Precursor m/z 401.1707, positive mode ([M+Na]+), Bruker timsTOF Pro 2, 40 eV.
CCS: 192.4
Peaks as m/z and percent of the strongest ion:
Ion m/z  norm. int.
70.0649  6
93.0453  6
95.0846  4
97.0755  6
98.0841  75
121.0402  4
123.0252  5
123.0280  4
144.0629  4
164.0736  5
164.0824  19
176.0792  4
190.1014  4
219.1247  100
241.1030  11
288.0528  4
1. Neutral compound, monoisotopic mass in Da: 378.1804
2. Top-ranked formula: C20H22N6O2
3. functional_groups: amide, tertiary amine, benzene ring, piperazine
4. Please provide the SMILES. c1(CN2CCN(C(=O)c3cnc(C)cn3)CC2)nc(-c2ccc(C)cc2)no1
5. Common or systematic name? 2-methyl-5-(4-{[3-(4-methylphenyl)-1,2,4-oxadiazol-5-yl]methyl}piperazine-1-carbonyl)pyrazine
